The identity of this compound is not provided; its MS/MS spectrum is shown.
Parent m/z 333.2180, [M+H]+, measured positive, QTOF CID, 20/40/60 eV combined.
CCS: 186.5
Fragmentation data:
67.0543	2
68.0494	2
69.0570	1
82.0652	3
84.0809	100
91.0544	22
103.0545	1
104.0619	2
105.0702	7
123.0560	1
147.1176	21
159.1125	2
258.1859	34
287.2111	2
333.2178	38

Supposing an [M+H]+ ion, M works out to 333.2180 - 1.0073 = 332.2107 Da.
Candidates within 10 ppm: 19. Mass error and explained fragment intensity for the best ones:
C19H28N2O3 +2.2 ppm, 100%
C13H29N6O2P +5.3 ppm, 99%
C12H25FN8O2 +6.8 ppm, 99%
C14H26F2N6O -8.7 ppm, 99%
Consensus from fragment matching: C19H28N2O3 (+2.2 ppm error, RDBE 7).
Candidate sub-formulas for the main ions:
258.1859 C17H24NO+, loss of glycine (C2H5NO2)
147.1176 C11H15+, loss of C8H14N2O3
105.0702 C8H9+, loss of C11H20N2O3
91.0544 C7H7+, loss of C12H22N2O3; benzyl/tropylium
84.0809 C5H10N+, loss of C14H19NO3
82.0652 C5H8N+, loss of C14H21NO3
Verdict: 2-({1-[2-(4-butylphenyl)acetyl]-3-methylpyrrolidin-3-yl}amino)acetic acid, formula C19H28N2O3, SMILES OC(=O)CNC1(C)CCN(C(=O)Cc2ccc(CCCC)cc2)C1.
